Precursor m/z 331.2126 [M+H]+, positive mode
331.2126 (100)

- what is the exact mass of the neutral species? 330.2056
- What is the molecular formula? C18H26N4O2
- MS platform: Orbitrap ID-X
- Collision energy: NCE 20
